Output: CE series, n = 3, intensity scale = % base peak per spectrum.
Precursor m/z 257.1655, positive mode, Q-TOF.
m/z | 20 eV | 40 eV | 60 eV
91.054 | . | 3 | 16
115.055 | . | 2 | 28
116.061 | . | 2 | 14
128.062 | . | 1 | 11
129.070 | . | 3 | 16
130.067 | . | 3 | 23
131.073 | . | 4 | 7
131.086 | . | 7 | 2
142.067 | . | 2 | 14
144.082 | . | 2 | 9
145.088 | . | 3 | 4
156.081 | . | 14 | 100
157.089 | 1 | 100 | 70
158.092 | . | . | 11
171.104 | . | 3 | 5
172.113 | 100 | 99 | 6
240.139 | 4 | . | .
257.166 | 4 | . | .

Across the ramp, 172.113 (C12H14N+) is the base peak at the low end and 156.081 (C11H10N+) at the high end.
Ionized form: [M+H]+. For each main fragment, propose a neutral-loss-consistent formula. 172.113 C12H14N+, 157.089 C11H11N+, 156.081 C11H10N+, 142.067 C10H8N+, 130.067 C9H8N+, 129.070 C10H9+, 128.062 C10H8+, 115.055 C9H7+. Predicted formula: C16H20N2O. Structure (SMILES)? c1cc(C)c2c(c1)c(CCNC(=O)C1CC1)cn2C. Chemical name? N-[2-(1,7-dimethyl-1H-indol-3-yl)ethyl]cyclopropanecarboxamide.
